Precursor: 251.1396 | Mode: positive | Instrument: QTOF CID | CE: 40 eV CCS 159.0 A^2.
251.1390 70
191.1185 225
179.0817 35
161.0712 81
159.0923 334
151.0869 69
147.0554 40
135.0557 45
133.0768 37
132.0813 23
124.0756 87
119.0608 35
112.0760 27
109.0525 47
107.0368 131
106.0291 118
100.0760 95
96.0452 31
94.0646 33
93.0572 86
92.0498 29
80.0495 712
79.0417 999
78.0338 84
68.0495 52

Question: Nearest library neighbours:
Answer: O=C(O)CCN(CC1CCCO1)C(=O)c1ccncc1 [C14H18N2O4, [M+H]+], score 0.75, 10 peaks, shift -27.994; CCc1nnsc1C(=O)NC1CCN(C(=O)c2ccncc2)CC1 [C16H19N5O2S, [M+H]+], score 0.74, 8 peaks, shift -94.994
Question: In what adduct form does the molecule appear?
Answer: [M+H]+
Question: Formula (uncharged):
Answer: C13H18N2O3
Question: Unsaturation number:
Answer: 6
Question: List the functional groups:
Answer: amide, methoxy, pyridine, pyrrolidine
Question: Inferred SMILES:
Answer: COCC1CC(OC)CN1C(=O)c1ccncc1
